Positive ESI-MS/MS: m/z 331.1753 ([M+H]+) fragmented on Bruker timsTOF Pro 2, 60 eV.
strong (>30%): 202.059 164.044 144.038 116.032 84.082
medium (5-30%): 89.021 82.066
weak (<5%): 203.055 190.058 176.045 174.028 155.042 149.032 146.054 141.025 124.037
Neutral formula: C15H21F3N4O
Any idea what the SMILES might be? CC(C)CC(=O)N1CCC(Nc2ccc(C(F)(F)F)nn2)CC1
